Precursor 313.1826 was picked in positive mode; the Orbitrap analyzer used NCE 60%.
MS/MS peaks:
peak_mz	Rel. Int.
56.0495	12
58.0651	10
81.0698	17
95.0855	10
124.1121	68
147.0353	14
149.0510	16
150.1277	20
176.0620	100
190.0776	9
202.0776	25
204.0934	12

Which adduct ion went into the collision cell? [M+H]+. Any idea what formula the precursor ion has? C18H22FN4+. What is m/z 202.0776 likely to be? C11H9FN3+. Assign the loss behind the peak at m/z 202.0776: C7H13N. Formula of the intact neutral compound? C18H21FN4. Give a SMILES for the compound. Fc1ccc2ncnc(N3CC(N4CC5CCCC5C4)C3)c2c1. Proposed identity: 6-fluoro-4-(3-{octahydrocyclopenta[c]pyrrol-2-yl}azetidin-1-yl)quinazoline.
